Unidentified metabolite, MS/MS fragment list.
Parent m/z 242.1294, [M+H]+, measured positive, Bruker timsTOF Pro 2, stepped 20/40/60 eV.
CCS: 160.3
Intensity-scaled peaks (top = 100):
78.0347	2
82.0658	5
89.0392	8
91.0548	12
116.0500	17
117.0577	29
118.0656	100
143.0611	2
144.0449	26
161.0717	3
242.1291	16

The [M+H]+ assignment implies a neutral mass of 242.1294 - 1.0073 = 241.1221 Da.
With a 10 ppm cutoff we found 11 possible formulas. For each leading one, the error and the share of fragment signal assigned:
C11H16FN3O2 -2.2 ppm, 76%
C14H15N3O +2.5 ppm, 99%
C7H12FN9 +8.9 ppm, 85%
The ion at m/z 161.0717 discriminates the candidates: C14H15N3O gives C9H9N2O+, while C7H12FN9 offers no subformula.
Top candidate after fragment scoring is C14H15N3O at +2.5 ppm with RDBE 9.
The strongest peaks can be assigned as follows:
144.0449 C9H6NO+, loss of C5H10N2
118.0656 C8H8N+, loss of C6H8N2O
117.0577 C8H7N+, loss of C6H9N2O
116.0500 C8H6N+, loss of C6H10N2O
82.0658 C5H8N+, loss of C9H8N2O
Possible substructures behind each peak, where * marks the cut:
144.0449 *C(=O)c1cc2ccccn2c1
118.0656 *c1cc2ccccn2c1
117.0577 *c1cc2ccccn2c1
116.0500 *c1cc2ccccn2c1
Spectrum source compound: CCC(CC#N)NC(=O)c1cc2ccccn2c1, C14H15N3O.
